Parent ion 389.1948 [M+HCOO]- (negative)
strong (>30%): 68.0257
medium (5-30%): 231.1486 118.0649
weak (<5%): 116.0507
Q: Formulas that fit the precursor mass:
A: C17H24N6O2 (+1.5 ppm), C12H30FN4O4P (-6.6 ppm), C10H29FN8S2 (+7.4 ppm), C17H29FN2O2S (+9.4 ppm); 38 CHNOPSFCl formulas within 10 ppm
Q: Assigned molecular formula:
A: C17H24N6O2
Q: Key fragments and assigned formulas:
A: 231.1486 C14H19N2O-; 118.0649 C8H8N-; 68.0257 C2H2N3-
Q: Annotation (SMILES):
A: CC(C)CC(NC(N)=O)C(=O)NCc1ccc(Cn2cncn2)cc1
Q: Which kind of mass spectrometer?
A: Bruker timsTOF Pro 2
Q: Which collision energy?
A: 60 eV
Q: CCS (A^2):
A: 199.8
